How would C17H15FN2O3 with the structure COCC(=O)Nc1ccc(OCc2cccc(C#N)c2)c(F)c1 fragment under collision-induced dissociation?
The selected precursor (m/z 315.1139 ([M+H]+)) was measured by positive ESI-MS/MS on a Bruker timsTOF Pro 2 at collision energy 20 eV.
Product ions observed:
116.050 19 | 140.051 15 | 141.059 10 | 171.070 33 | 223.088 12
255.094 100 | 257.109 16 | 315.115 33
Ion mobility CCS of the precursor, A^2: 164.6
